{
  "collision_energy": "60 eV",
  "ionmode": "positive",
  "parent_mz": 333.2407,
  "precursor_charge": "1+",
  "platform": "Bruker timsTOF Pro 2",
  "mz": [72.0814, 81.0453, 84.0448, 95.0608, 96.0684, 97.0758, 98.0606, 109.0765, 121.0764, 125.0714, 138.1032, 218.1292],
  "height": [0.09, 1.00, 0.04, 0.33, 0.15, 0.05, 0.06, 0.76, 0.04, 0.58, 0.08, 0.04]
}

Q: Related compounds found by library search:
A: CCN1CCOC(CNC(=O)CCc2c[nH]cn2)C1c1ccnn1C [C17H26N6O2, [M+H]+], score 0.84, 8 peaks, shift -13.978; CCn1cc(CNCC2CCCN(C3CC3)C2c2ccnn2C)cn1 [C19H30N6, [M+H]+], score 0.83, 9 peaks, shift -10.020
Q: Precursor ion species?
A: [M+H]+
Q: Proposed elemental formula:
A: C17H28N6O
Q: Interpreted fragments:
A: 125.0714 C6H9N2O+, 109.0765 C6H9N2+, 81.0453 C4H5N2+
Q: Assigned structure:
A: O1CCN(CC)C(c2cnn(C)c2)C1CNCc1ccnn1CC
